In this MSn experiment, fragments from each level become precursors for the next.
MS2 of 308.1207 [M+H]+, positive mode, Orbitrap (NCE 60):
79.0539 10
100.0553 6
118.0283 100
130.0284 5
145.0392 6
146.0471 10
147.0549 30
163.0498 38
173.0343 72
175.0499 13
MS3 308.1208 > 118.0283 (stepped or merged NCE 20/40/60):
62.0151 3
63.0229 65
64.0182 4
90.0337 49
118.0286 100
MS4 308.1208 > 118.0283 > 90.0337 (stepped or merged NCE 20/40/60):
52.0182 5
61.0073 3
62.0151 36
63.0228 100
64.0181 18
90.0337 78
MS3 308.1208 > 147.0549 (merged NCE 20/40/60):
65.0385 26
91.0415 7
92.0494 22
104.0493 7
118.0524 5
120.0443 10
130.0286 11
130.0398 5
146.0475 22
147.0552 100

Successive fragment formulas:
C15H16F2N3O2+ -(C7H9F2NO)-> C8H7N2O+
formula	C15H15F2N3O2
smiles	O=C(c1ccc2c(=O)[nH]cnc2c1)N1CCC(C(F)F)CC1
